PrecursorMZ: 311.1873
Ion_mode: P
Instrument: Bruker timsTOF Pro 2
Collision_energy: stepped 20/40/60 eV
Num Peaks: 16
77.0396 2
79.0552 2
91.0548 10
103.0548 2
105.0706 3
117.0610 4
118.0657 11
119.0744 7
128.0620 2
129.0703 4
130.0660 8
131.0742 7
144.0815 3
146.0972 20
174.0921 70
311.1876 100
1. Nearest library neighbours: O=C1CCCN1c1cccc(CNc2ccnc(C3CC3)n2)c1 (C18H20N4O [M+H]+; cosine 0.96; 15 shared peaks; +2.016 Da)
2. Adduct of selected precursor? [M+H]+
3. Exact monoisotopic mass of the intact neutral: 310.1794
4. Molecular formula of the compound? C18H22N4O
5. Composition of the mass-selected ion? C18H23N4O+
6. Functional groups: lactam; benzene ring; pyrimidine
7. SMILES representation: c1cc(CNc2ccnc(C(C)C)n2)cc(N2CCCC2=O)c1
